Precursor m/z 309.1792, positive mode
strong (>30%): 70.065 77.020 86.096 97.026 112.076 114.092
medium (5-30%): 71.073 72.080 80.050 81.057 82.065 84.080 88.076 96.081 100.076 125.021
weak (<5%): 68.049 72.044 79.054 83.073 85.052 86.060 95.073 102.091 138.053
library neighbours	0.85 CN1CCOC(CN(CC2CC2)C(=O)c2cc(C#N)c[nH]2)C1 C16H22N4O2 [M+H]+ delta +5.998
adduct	[M+H]+
neutral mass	308.1712
formula	C14H23F3N2O2
fragments	114.092 C6H12NO+; 112.076 C6H10NO+; 70.065 C4H8N+
smiles	CN1CCOC(CN(CC2CC2)C(=O)CCC(F)(F)F)C1
instrument	Bruker timsTOF Pro 2
collision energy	60 eV
ccs	169.8
